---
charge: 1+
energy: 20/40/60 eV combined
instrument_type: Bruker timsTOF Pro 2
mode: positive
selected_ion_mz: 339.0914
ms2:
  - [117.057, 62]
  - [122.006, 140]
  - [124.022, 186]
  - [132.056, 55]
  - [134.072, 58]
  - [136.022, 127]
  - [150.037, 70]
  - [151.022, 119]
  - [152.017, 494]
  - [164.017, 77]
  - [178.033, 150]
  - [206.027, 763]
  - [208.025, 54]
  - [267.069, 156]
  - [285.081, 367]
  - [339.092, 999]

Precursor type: [M+H]+. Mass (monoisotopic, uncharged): 338.0837. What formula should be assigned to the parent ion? C17H15N4O2S+. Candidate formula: C17H14N4O2S. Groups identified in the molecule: amide, lactam, thioether, benzene ring, pyrazole. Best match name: N-(1H-indazol-5-yl)-4-oxo-2,3,4,5-tetrahydro-1,5-benzothiazepine-7-carboxamide. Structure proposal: O=C1CCSc2ccc(C(=O)Nc3ccc4[nH]ncc4c3)cc2N1.
